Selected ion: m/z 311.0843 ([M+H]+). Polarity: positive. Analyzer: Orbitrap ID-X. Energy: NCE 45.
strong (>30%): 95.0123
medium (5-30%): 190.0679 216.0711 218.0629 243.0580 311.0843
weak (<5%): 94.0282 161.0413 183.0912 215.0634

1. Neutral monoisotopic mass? 310.0776
2. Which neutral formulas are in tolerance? C7H18ClF2N4O3P (-0.9 ppm), C17H14N2O2S (-1.9 ppm), C10H16F5O3P (+4.2 ppm); 34 CHNOPSFCl formulas within 5 ppm
3. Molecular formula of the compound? C17H14N2O2S
4. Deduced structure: C(=O)(N=c1sc2c(n1C)-c1ccccc1CC2)c1ccco1
